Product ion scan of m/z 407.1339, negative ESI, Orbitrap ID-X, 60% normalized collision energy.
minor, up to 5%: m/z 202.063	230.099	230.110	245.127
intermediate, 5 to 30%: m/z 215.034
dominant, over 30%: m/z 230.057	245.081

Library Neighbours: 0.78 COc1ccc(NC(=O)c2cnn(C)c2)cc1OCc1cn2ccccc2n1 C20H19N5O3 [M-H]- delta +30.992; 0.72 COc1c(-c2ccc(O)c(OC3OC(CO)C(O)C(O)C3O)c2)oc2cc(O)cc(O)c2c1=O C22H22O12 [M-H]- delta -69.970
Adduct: [M-H]-
Neutral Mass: 408.1420
Formula: C20H24O9
Fragments: 245.081 C14H13O4-, 230.057 C13H10O4-
Class: Organic oxygen compounds / Organooxygen compounds
Np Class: Polyketides > Naphthalenes > Naphthalenes and derivatives
Smiles: COc1cc(OC2OC(CO)C(O)C(O)C2O)c2c(O)c(C(C)=O)c(C)cc2c1
Name: Torachrysone 8-O-Glucoside
Main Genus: Rheum
